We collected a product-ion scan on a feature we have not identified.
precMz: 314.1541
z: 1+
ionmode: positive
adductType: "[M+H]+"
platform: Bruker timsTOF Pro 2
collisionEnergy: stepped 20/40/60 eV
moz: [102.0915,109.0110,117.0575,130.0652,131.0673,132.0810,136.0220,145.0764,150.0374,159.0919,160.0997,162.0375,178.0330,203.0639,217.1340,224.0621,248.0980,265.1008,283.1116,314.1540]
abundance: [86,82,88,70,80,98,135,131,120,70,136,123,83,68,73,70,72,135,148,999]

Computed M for [M+H]+: 314.1541 - 1.0073 = 313.1468
32 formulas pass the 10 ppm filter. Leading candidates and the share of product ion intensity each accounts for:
C14H23N3O3S +2.6 ppm, 92%
C12H20FN7S -5.3 ppm, 64%
C8H24N7O2PS +5.9 ppm, 74%
Formula C14H23N3O3S matches the most product ion signal (+2.6 ppm, 5 rings plus double bonds).
Can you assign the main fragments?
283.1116 C13H19N2O3S+, loss of methylamine (CH5N)
265.1008 C13H17N2O2S+, loss of CH7NO
162.0375 C9H8NS+, loss of C5H16N2O3
160.0997 C10H12N2+, loss of C4H12NO3S
150.0374 C8H8NS+, loss of C6H16N2O3
136.0220 C7H6NS+, loss of C7H18N2O3
132.0810 C9H10N+, loss of C5H14N2O3S
Fragment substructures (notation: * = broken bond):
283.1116 *S(=O)(=O)c1ccccc1N1CCN(CCOC)CC1
160.0997 *c1ccccc1N1CCN(*)CC1
These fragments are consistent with 2-[4-(2-methoxyethyl)piperazin-1-yl]-N-methylbenzene-1-sulfonamide, C14H23N3O3S (CNS(=O)(=O)c1ccccc1N1CCN(CCOC)CC1).
